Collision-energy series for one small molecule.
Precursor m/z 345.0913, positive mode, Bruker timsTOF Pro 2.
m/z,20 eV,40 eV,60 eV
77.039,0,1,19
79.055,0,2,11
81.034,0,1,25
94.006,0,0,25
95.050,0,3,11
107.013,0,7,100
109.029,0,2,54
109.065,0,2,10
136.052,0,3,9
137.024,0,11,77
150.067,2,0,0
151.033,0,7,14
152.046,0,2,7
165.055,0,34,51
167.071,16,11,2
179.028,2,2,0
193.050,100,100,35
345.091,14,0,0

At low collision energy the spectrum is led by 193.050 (C10H9O4+); at high energy, 107.013 (C6H3O2+) takes over.
adduct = [M+H]+
fragments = 193.050 C10H9O4+; 167.071 C9H11O3+; 165.055 C9H9O3+; 151.033 C7H7N2S+; 137.024 C7H5O3+; 109.029 C6H5O2+; 107.013 C6H3O2+; 95.050 C6H7O+
formula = C17H16N2O4S
smiles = COc1cc(C(=O)Nc2sc(C)c(C)c2C#N)cc2c1OCCO2
